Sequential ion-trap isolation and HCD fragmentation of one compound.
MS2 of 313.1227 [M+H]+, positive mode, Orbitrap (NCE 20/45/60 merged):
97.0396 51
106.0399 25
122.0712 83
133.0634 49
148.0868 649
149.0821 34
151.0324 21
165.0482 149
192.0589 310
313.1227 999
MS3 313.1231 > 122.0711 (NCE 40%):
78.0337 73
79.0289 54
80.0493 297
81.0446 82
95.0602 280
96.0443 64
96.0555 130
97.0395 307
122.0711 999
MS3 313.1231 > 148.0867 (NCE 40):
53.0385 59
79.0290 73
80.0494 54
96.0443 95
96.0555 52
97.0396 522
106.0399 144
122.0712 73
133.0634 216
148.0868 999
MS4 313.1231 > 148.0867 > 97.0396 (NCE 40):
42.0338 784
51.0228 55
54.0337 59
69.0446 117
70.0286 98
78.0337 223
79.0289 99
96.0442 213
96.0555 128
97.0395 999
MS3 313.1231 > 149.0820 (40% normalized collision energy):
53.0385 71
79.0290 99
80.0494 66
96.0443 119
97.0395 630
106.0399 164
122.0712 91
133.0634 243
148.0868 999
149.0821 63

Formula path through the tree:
C15H17N6S+ -(C9H9N3S)-> C6H8N3+
C15H17N6S+ -(C7H7N3S)-> C8H10N3+
C15H17N6S+ -(C8H8N2S)-> C7H9N4+
What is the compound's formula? C15H16N6S
Which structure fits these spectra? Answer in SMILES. Cc1csc2c(N3CCN(c4ncccn4)CC3)ncnc12
